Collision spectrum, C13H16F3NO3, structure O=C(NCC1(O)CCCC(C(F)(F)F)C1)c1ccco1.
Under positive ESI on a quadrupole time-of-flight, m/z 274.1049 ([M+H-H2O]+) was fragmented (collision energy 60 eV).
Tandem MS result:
Intense (>30%): 95.0134 [C5H3O2+]
Moderate (5-30%): 74.0161	77.0386 [C6H5+]	103.0547	123.0610
Faint (<5%): 115.0361	127.0366 [C4H6F3O+]	141.0506 [C8H7F2+]
